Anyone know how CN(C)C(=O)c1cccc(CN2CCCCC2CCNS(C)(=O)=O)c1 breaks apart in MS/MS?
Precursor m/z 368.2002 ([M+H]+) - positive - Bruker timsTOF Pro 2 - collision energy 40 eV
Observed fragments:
LARGE: 119.049 | MEDIUM: 91.055; 162.092; 205.101 | SMALL: 110.097; 323.143; 368.202
CCS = 180.3
